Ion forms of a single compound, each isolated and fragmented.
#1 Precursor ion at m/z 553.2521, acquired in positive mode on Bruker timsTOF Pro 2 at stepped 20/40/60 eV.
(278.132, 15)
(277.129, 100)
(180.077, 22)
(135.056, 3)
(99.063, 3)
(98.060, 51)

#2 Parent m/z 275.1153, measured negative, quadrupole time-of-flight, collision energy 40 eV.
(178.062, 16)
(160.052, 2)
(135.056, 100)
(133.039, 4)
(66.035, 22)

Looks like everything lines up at 276.1224 from 553.2521 as [2M+H]+, 276.1226 from 275.1153 as [M-H]- neutral.
Question: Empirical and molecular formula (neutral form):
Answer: C13H16N4O3
Question: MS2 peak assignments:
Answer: from the [2M+H]+ precursor, 277.129 C13H17N4O3+, 180.077 C8H10N3O2+, 98.060 C5H8NO+
Question: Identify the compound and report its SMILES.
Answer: [nH]1c(C2CC2)nc(C(=O)NC2CC(=O)N(C)C2)cc1=O
Question: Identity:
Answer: 2-cyclopropyl-N-[(3S)-1-methyl-5-oxopyrrolidin-3-yl]-6-oxo-1,6-dihydropyrimidine-4-carboxamide
